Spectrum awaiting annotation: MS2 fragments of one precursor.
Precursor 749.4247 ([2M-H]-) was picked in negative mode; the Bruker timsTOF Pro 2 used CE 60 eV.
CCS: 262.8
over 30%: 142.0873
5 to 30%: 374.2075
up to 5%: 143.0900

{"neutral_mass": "375.2158", "formula": "C20H29N3O4", "groups": "carboxylic acid; urea; pyridine; piperidine", "smiles": "O=C(O)CC1CCCN(C(=O)NCc2ccc(OC3CCCCC3)nc2)C1"}
